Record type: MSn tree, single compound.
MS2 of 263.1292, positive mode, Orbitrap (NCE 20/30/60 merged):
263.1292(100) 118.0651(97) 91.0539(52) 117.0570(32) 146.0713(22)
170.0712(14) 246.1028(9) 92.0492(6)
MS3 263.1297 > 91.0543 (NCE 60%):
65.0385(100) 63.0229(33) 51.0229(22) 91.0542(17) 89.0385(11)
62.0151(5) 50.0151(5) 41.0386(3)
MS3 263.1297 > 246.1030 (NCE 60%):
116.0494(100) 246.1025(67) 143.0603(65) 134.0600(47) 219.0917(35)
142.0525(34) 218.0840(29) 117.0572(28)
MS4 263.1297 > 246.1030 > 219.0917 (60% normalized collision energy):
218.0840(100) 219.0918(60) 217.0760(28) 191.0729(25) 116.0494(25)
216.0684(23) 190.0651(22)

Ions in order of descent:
C16H15N4+ -(C9H8N4)-> C7H7+
C16H15N4+ -(H3N)-> C16H12N3+ -(CHN)-> C15H11N2+
ADDUCT	[M+H]+
FORMULA	C16H14N4
SMILES	c1ccc(C2CC2Nc2ncnc3ccccc23)cn1
